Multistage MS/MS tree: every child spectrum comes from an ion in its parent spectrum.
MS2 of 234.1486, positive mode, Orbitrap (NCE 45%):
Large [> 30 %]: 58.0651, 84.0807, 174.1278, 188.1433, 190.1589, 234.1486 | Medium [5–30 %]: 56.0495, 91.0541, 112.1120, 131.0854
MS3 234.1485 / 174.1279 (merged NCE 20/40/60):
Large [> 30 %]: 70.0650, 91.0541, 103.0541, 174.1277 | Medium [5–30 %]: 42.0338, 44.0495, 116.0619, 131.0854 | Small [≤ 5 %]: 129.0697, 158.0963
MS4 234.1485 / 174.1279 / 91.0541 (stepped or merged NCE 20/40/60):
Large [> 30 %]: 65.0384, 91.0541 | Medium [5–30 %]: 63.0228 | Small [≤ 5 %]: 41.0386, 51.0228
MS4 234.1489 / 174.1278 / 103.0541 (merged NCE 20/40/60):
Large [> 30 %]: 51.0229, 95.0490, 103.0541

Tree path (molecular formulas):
C14H20NO2+, minus C2H4O2 gives C12H16N+, minus C5H9N gives C7H7+
C14H20NO2+, minus C2H4O2 gives C12H16N+, minus C4H9N gives C8H7+
{"adduct": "[M+H]+", "formula": "C14H19NO2", "smiles": "CCN1CCC(C(=O)O)(c2ccccc2)CC1"}
